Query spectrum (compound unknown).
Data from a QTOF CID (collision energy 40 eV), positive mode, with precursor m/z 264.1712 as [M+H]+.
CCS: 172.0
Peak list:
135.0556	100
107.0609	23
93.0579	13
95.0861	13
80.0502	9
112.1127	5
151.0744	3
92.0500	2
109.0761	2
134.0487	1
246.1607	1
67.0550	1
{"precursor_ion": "C14H22N3O2+", "formula": "C14H21N3O2", "groups": "alcohol, urea, pyridine", "smiles": "O=C(NCc1ccncc1)NCC1(O)CCCCC1"}
